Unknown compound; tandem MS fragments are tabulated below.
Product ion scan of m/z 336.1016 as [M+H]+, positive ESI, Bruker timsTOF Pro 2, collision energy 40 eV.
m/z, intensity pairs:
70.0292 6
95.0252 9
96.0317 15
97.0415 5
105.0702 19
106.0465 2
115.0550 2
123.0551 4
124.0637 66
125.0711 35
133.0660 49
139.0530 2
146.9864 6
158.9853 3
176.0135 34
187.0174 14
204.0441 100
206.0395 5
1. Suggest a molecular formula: C15H17N3O4S
2. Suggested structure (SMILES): O=S(=O)(NC1CCc2c(O)cccc21)c1cnn2c1OCCC2
3. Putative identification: N-(4-hydroxy-2,3-dihydro-1H-inden-1-yl)-5H,6H,7H-pyrazolo[3,2-b][1,3]oxazine-3-sulfonamide
